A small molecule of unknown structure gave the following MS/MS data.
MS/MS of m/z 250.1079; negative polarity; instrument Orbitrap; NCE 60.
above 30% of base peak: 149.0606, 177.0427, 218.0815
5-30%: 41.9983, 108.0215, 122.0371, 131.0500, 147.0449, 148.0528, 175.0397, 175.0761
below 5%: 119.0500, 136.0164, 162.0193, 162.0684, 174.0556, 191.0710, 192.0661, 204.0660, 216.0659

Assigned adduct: [M-H]-. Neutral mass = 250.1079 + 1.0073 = 251.1152 Da.
5 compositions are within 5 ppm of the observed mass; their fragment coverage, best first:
C13H17NO4 -2.3 ppm, 99%
C7H18N5O3P +1.8 ppm, 65%
C11H19F2NOS -1.5 ppm, 54%
On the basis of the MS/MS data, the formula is C13H17NO4 (-2.3 ppm; 6 rings and double bonds).
Assigned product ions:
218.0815 C12H12NO3-, loss of methanol (CH4O)
177.0427 C9H7NO3-, loss of C4H9O
149.0606 C9H9O2-, loss of C4H7NO2
148.0528 C9H8O2-, loss of C4H8NO2
131.0500 C9H7O-, loss of C4H9NO3
Bond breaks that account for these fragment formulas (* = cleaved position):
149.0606 *Oc1cc(CC=C)cc(*)c1O
148.0528 *Oc1cc(CC=C)cc(*)c1O
131.0500 *c1cc(CC=C)cc(*)c1O
Everything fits Alibendol, C13H17NO4, SMILES c1(C(=O)NCCO)cc(CC=C)cc(OC)c1O.
